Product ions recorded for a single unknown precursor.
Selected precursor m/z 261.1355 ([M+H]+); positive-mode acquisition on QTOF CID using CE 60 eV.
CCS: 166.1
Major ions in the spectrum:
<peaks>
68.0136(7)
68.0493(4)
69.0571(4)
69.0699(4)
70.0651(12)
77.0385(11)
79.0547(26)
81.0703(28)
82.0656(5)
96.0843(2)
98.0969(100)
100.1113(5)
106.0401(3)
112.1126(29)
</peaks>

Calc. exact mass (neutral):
260.1273
Which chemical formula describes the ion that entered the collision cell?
C13H17N4O2+
Can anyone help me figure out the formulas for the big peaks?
112.1126 C7H14N+; 100.1113 C6H14N+; 98.0969 C6H12N+; 82.0656 C5H8N+; 81.0703 C6H9+; 79.0547 C6H7+; 70.0651 C4H8N+; 68.0136 C3H2NO+
Looking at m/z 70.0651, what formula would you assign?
C4H8N+
What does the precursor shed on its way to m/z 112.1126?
C6H3N3O2
Composition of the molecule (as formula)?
C13H16N4O2
IHD?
8
Which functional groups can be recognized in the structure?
amide, nitrile, pyrimidine
Which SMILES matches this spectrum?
N#Cc1cncn(CC(=O)N2CCCCCC2)c1=O
